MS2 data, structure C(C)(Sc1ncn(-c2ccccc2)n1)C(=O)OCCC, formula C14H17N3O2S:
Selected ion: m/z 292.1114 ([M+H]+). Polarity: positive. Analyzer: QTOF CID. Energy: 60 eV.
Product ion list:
Mz <- c(77.0394, 91.0422, 91.0551, 92.0503, 93.0578, 104.0502, 105.0476, 109.0112, 117.0575, 118.0531, 119.0608, 122.0061, 136.0221, 146.0720, 148.0224, 149.0176, 151.0328, 176.0281, 178.0442, 204.0591)
RelativeIntensity <- c(39, 5, 4, 18, 16, 22, 7, 36, 3, 19, 81, 2, 10, 11, 2, 35, 5, 100, 31, 6)
